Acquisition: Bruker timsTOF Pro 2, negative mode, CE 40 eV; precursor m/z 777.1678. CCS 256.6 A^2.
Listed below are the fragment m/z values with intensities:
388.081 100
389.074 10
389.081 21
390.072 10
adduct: [2M-H]-
formula: C18H19N3O3S2
